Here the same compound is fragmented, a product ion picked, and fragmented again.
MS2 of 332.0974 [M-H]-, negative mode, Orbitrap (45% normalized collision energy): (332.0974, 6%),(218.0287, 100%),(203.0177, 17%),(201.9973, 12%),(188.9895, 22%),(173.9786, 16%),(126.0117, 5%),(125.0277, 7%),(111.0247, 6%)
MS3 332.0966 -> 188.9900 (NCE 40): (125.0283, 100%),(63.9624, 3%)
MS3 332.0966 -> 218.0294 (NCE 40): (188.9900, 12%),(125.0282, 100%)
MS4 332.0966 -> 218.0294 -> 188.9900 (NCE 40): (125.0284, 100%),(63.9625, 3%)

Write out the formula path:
C14H19FNO5S- -(C8H15O2)-> C6H4FNO3S-
C14H19FNO5S- -(C6H10O2)-> C8H9FNO3S- -(C2H5)-> C6H4FNO3S-
Question: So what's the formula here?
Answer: C14H20FNO5S
Question: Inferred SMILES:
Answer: CCOc1ccc(S(=O)(=O)NCC2(O)CCOCC2)cc1F
